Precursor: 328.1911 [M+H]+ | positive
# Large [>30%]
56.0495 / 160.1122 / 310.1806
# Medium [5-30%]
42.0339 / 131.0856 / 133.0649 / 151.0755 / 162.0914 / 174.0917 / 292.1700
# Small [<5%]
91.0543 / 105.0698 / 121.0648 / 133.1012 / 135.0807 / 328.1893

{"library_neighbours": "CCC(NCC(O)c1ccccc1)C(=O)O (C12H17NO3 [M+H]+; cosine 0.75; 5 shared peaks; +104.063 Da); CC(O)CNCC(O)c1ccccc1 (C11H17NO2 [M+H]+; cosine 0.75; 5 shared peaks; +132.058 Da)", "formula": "C20H25NO3", "neutral_losses": "H2O (water) to 310.1806", "class": "Organoheterocyclic compounds > Piperidines > Phenylpiperidines", "name": "Traxoprodil", "smiles": "CC(C(O)c1ccc(O)cc1)N1CCC(O)(c2ccccc2)CC1", "instrument": "Orbitrap ID-X", "collision_energy": "30% (normalized)"}
